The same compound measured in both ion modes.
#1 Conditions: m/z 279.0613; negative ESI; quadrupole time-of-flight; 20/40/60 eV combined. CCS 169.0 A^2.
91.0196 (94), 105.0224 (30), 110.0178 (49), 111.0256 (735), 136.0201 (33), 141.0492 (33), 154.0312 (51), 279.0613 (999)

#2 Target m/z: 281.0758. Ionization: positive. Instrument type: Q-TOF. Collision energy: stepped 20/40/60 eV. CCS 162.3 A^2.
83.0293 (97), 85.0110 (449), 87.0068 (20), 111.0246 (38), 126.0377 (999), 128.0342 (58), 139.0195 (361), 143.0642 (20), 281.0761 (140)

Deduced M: 280.0686 from 279.0613 as [M-H]-; 280.0685 from 281.0758 as [M+H]+.
FORMULA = C13H13FN2O2S
FRAGMENTS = from the [M+H]+ precursor, 139.0195 C7H4FO2+, 126.0377 C6H8NS+, 111.0246 C6H4FO+, 83.0293 C5H4F+
SMILES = Cc1nc(CNC(=O)c2ccc(O)cc2F)c(C)s1
